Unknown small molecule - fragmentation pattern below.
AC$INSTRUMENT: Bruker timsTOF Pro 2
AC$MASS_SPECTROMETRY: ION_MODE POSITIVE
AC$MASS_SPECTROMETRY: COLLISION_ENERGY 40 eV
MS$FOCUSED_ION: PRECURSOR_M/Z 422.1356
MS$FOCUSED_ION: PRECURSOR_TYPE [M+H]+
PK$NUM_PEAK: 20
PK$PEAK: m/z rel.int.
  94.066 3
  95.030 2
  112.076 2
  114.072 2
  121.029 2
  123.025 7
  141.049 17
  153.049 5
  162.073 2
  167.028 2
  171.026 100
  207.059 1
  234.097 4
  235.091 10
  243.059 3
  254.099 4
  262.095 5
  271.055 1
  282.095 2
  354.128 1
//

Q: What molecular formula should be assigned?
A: C20H21F2N3O3S
Q: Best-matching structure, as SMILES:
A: O=C(Nc1nc(C2CC2)cs1)C1CCCN(C(=O)c2ccccc2OC(F)F)C1
